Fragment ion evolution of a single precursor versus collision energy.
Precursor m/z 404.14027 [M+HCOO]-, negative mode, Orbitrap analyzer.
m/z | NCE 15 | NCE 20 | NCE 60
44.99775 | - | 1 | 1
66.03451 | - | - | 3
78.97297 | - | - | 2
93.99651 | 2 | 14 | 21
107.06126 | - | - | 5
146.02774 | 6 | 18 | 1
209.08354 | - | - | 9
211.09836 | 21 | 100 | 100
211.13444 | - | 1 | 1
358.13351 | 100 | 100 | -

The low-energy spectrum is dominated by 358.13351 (C17H20N5O2S-), the high-energy spectrum by 211.09836 (C12H11N4-).
Formula: C17H21N5O2S
Smiles: CS(=O)(=O)NC1CC(Nc2nc(-c3cccnc3)nc3c2CCC3)C1
